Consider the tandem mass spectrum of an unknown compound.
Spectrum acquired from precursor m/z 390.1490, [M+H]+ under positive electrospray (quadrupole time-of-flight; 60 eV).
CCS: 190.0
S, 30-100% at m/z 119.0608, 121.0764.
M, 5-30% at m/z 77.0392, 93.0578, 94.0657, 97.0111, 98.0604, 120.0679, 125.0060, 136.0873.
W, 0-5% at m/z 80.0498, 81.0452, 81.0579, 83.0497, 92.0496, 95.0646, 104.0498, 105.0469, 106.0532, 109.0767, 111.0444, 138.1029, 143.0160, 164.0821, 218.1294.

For [M+H]+ the neutral molecule weighs 390.1490 - 1.0073 = 389.1417.
Against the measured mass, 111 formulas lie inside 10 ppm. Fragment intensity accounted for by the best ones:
C12H23N9O2S2 +0.3 ppm, 100%
C16H24FN3O5S -0.9 ppm, 100%
C12H20F5N7S -1.0 ppm, 100%
C19H23N3O4S +2.0 ppm, 100%
Tied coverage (C19H23N3O4S / C12H23N9O2S2). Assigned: C19H23N3O4S | +2.0 ppm | RDBE 10
Main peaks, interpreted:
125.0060 C6H5OS+, loss of C13H19N3O3
121.0764 C7H9N2+, loss of C12H15NO4S
120.0679 C7H8N2+, loss of C12H16NO4S
119.0608 C7H7N2+, loss of C12H17NO4S
98.0604 C5H8NO+, loss of C14H16N2O3S
97.0111 C5H5S+, loss of C14H19N3O4
94.0657 C6H8N+, loss of C13H16N2O4S
93.0578 C6H7N+, loss of C13H17N2O4S
77.0392 C6H5+, loss of C13H19N3O4S; phenyl
Parts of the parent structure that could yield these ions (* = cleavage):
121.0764 *C1CCc2[nH]ncc2C1
120.0679 *C1CCc2[nH]ncc2C1
119.0608 *C1CCc2[nH]ncc2C1
77.0392 *c1ccccc1
Matched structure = 4-(benzenesulfonyl)-N-(4,5,6,7-tetrahydro-1H-indazol-5-yl)oxane-4-carboxamide, C19H23N3O4S, O=C(NC1CCc2[nH]ncc2C1)C1(S(=O)(=O)c2ccccc2)CCOCC1
